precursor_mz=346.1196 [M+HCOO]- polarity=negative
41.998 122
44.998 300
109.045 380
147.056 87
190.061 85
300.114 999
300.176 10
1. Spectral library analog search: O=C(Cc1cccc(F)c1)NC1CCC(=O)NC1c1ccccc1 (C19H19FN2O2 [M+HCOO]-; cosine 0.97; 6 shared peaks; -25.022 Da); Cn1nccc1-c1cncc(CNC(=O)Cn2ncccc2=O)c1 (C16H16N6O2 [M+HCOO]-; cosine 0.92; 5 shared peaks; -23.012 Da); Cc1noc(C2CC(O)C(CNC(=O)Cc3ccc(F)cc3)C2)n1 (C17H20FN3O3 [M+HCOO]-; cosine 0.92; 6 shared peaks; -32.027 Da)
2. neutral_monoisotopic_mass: 301.1227
3. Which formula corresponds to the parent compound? C16H16FN3O2
4. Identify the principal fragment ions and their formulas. 300.114 C16H15FN3O2-, 190.061 C9H8N3O2-, 147.056 C8H7N2O-, 109.045 C7H6F-, 41.998 CNO-
5. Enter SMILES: O=C(Cc1cccc(F)c1)NC1CCc2n[nH]c(=O)cc2C1
6. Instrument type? Orbitrap ID-X
7. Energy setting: NCE 15/20/60 merged
